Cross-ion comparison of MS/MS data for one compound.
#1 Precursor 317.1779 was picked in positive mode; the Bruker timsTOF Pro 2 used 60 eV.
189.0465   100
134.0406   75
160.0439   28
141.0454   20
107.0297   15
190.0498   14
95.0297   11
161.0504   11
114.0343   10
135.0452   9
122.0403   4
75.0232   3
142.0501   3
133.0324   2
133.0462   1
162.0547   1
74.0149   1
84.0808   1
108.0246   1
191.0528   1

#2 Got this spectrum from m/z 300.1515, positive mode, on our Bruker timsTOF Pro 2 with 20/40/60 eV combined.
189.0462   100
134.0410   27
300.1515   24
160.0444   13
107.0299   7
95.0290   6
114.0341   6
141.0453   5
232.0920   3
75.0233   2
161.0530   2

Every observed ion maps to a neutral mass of 316.1706 from 317.1779 as [M+H]+; 316.1708 from 300.1515 as [M+H-NH3]+.
From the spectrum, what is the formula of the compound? C17H21FN4O. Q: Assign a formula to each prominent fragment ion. from the [M+H-NH3]+ precursor, 189.0462 C10H6FN2O+; 160.0444 C9H5FN2+; 95.0290 C6H4F+. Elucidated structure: CC(N)C1CCCN(C(=O)c2ccn(-c3ccccc3F)n2)C1.
